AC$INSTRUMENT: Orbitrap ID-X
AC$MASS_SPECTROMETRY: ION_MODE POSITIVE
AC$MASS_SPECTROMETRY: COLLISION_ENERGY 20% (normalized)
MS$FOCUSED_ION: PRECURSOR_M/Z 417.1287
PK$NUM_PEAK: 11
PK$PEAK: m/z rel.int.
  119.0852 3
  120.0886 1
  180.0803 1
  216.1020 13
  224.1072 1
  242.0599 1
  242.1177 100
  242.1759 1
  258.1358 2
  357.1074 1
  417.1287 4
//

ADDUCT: [M+H]+
FORMULA: C21H21FN2O4S
CLASS: Carbazoles
SMILES: N(C1CCc2c(c3ccccc3n2CCC(=O)O)C1)S(=O)(=O)c1ccc(F)cc1
NAME: Ramatroban
